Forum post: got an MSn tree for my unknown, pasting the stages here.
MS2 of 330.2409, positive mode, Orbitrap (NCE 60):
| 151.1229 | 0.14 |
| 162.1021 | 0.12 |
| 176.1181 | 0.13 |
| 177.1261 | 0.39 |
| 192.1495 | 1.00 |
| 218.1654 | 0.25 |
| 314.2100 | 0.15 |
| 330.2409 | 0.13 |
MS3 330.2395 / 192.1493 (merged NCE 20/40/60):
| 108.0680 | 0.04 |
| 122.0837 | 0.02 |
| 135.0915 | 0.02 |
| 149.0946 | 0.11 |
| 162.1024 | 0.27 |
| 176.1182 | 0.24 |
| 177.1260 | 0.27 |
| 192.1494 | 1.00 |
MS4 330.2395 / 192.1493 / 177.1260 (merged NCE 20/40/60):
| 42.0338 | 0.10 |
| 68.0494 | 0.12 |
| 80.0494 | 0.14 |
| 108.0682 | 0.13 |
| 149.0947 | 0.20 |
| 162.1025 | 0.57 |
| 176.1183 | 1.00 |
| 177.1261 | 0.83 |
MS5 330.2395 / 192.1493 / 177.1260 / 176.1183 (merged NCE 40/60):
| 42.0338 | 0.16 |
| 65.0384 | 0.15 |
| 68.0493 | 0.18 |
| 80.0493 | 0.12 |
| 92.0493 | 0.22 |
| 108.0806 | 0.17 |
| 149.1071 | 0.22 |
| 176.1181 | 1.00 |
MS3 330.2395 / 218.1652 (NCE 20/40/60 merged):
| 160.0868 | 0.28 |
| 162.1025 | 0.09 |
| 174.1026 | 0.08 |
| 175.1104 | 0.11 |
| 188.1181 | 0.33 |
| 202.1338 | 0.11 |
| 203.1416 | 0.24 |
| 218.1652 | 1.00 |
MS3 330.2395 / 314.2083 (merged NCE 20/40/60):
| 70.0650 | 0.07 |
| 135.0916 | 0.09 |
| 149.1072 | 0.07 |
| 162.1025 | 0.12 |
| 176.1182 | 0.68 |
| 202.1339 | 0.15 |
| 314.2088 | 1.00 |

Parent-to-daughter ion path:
C17H28N7+, minus C6H10N4 gives C11H18N3+, minus CH3 gives C10H15N3+, minus H gives C10H14N3+
C17H28N7+, minus C4H8N4 gives C13H20N3+
C17H28N7+, minus CH4 gives C16H24N7+
Question: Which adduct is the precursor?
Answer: [M+H]+
Question: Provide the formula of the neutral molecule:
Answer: C17H27N7
Question: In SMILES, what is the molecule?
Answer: Cc1nc(N2CCN(CCn3nccn3)CC2)cc(C(C)(C)C)n1
